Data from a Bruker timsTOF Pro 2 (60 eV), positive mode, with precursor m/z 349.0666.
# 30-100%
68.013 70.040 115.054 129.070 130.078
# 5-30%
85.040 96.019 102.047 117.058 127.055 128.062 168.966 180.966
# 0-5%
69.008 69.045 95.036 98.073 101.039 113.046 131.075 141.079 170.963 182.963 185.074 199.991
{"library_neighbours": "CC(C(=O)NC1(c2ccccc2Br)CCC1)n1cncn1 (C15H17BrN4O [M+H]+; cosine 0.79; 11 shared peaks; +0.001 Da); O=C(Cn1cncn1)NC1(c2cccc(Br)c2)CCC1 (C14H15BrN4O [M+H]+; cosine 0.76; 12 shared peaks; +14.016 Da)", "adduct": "[M+H]+", "neutral_mass": "348.0586", "formula": "C15H17BrN4O", "fragments": "130.078 C10H10+; 129.070 C10H9+; 70.040 C2H4N3+", "smiles": "CCn1nncc1C(=O)NC1(c2ccccc2Br)CCC1", "name": "N-[1-(2-bromophenyl)cyclobutyl]-1-ethyl-1H-1,2,3-triazole-5-carboxamide"}
